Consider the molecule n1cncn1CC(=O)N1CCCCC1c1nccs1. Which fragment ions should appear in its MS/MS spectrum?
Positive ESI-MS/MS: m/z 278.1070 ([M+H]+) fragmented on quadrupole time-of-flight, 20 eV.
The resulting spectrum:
mz:84.081; i:4; ion:C5H10N+ | mz:110.036; i:3; ion:C4H4N3O+ | mz:152.053; i:8; ion:C8H10NS+ | mz:169.080; i:10; ion:C8H13N2S+ | mz:179.094; i:6; ion:C8H11N4O+ | mz:193.109; i:7; ion:C9H13N4O+ | mz:209.075; i:100; ion:C10H13N2OS+ | mz:278.108; i:71; ion:C12H16N5OS+
